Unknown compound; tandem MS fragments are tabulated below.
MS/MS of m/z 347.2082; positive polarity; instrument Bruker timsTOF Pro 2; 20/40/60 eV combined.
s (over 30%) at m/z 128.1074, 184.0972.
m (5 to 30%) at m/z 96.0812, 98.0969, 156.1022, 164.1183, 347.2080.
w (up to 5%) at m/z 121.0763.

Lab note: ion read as [M+H]+, so M = 347.2082 - 1.0073 = 346.2009 Da.
A 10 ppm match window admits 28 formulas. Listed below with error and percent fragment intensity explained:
C11H26N10OS -0.7 ppm, 100%
C18H26N4O3 +1.3 ppm, 100%
C15H27FN4O4 -2.1 ppm, 100%
C16H31N2O4P -3.5 ppm, 100%
Result: C18H26N4O3 (+1.3 ppm, RDBE 8). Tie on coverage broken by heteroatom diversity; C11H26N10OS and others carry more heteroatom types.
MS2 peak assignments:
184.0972 C9H14NO3+, loss of C9H13N3
164.1183 C9H14N3+, loss of C9H13NO3
156.1022 C8H14NO2+, loss of C10H13N3O
128.1074 C7H14NO+, loss of C11H13N3O2
121.0763 C7H9N2+, loss of C11H18N2O3
98.0969 C6H12N+, loss of C12H15N3O3
96.0812 C6H10N+, loss of C12H17N3O3
Interpreted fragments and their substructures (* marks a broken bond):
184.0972 *C(=O)CN1CCCCC(OC)C1=O
164.1183 *N1CCN(c2ccccn2)CC1
156.1022 *CN1CCCCC(OC)C1=O
Structure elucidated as COC1CCCCN(CC(=O)N2CCN(c3ccccn3)CC2)C1=O; its formula is C18H26N4O3.
